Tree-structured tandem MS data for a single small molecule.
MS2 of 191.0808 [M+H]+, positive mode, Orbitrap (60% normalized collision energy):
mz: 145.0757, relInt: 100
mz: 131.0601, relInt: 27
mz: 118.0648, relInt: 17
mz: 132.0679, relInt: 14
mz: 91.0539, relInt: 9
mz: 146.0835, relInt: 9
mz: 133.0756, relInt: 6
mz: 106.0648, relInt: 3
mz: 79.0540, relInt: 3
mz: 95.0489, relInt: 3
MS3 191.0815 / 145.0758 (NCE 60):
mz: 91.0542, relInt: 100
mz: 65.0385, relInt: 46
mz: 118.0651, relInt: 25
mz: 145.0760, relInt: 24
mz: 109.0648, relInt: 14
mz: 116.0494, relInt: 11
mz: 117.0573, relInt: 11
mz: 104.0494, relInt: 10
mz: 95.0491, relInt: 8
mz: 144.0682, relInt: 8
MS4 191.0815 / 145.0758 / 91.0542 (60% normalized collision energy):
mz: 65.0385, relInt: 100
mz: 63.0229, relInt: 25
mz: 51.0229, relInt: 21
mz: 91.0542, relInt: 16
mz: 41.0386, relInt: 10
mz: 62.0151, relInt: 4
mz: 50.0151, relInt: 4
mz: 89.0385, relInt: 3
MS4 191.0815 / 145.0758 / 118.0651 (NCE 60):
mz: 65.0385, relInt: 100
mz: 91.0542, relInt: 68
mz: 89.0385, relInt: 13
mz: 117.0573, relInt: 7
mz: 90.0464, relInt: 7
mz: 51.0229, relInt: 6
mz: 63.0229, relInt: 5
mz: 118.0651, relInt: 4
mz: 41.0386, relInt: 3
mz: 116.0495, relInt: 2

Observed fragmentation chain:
C10H11N2O2+, minus CH2O2 gives C9H9N2+, minus C2H2N2 gives C7H7+
C10H11N2O2+, minus CH2O2 gives C9H9N2+, minus CHN gives C8H8N+
{"formula": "C10H10N2O2", "smiles": "Cc1ccc2c(c1)ncn2CC(=O)O"}
